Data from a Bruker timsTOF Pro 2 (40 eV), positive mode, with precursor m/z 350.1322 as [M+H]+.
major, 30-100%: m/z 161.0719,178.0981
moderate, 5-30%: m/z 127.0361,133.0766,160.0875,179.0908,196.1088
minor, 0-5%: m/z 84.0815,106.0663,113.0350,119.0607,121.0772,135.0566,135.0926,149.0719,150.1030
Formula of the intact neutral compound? C17H17F2N3O3
Propose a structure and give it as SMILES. O=C(O)c1cn[nH]c1C1CCCCN1C(=O)Cc1cccc(F)c1F
